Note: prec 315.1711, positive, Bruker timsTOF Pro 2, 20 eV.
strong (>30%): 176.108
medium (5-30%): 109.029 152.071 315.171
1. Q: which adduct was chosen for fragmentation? [M+H]+
2. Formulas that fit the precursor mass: C18H22N2O3 (+2.5 ppm), C10H26N4O5S (+4.6 ppm), C13H28FO5P (-6.4 ppm), C14H28ClFO4 (-7.0 ppm), C11H27FN4OS2 (+8.9 ppm); 35 CHNOPSFCl formulas within 10 ppm
3. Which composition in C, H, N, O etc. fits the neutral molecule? C18H22N2O3
4. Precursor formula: C18H23N2O3+
5. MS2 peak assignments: 176.108 C11H14NO+; 152.071 C8H10NO2+; 109.029 C6H5O2+
6. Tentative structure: Cc1ccc(C(=O)N(C)Cc2ccccc2N2CCOCC2)o1
